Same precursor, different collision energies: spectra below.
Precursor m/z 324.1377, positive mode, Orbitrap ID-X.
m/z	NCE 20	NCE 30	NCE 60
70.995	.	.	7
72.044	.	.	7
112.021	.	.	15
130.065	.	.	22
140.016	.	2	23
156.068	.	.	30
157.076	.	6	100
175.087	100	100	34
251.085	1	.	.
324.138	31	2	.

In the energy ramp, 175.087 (C10H11N2O+) starts as the base peak and 157.076 (C10H9N2+) ends as it.
adduct	[M+H]+
formula	C15H21N3O3S
smiles	c1(C(=O)N2CCC(S(C)(=O)=O)C2)cccnc1N1CCCC1
